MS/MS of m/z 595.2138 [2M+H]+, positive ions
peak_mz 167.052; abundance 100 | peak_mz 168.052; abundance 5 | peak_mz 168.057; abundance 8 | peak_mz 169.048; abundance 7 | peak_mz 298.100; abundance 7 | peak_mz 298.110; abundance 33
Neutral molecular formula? C14H19NO4S. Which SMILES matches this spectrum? CCCc1cc(C(=O)N2CCOCC2C(=O)O)sc1C. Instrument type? Bruker timsTOF Pro 2. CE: 20/40/60 eV combined. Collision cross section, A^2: 236.5.
